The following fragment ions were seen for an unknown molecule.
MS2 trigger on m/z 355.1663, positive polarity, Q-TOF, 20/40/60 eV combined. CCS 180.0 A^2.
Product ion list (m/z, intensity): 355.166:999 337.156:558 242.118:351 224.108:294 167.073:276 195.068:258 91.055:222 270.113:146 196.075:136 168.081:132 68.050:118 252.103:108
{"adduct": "[M+H]+", "formula": "C20H22N2O4", "smiles": "O=C(O)c1ccc(C(=O)N2CCC(OCCCc3ccccc3)C2)cn1", "name": "5-[3-(3-phenylpropoxy)pyrrolidine-1-carbonyl]pyridine-2-carboxylic acid"}
